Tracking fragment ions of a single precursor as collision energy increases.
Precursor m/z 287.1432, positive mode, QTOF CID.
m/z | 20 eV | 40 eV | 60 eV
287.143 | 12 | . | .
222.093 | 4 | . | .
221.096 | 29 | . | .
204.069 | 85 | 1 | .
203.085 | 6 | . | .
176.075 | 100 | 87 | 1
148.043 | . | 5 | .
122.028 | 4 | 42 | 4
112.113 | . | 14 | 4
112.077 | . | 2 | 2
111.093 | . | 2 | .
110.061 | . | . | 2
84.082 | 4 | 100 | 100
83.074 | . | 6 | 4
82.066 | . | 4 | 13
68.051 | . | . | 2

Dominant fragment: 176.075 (C7H14NO2S+) at low energy, 84.082 (C5H10N+) at high energy.
1. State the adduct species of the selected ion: [M+H]+
2. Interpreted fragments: 221.096 C8H17N2O3S+, 204.069 C8H14NO3S+, 176.075 C7H14NO2S+, 122.028 C3H8NO2S+, 112.113 C7H14N+, 84.082 C5H10N+, 82.066 C5H8N+
3. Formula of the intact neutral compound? C13H22N2O3S
4. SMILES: C#CC(C)(C)NC(=O)C1CCCN(S(=O)(=O)CC)C1
5. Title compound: 1-(ethanesulfonyl)-N-(2-methylbut-3-yn-2-yl)piperidine-3-carboxamide
